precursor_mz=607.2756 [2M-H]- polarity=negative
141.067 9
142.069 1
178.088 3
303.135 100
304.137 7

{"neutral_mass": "304.1423", "formula": "C16H20N2O4", "smiles": "c1ccc(C(NC(=O)CN2CCCC2=O)C(C)C(=O)O)cc1", "instrument": "Bruker timsTOF Pro 2", "collision_energy": "stepped 20/40/60 eV", "ccs": "231.0"}
